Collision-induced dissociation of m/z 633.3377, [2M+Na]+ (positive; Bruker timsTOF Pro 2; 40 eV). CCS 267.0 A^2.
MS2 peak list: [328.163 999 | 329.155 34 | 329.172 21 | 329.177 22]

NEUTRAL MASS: 305.1739
FORMULA: C16H23N3O3
